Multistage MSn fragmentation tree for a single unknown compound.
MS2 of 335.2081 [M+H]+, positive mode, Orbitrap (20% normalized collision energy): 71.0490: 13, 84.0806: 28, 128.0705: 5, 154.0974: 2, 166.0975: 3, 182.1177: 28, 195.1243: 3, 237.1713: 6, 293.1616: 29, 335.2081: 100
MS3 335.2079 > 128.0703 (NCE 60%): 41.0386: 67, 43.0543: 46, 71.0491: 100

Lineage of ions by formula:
C17H27N4O3+ -(C11H17N3O)-> C6H10NO2+
Formula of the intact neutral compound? C17H26N4O3
Which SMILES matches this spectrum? CCCOc1nccnc1NC1CCN(C(=O)C2CCCO2)CC1
Can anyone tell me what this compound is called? N-[1-(OXOLANE-2-CARBONYL)PIPERIDIN-4-YL]-3-PROPOXYPYRAZIN-2-AMINE
